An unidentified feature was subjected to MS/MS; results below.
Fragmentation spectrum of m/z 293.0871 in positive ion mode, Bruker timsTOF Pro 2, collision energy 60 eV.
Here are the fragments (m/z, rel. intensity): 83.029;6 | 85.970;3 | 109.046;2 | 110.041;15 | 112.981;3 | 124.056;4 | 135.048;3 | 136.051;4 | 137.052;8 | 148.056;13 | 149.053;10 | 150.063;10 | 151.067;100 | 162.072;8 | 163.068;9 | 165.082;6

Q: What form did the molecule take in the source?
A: [M+H]+
Q: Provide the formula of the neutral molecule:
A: C13H13FN4OS
Q: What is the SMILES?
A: CN1CCCN(C(=O)c2cnsn2)c2cc(F)ccc21
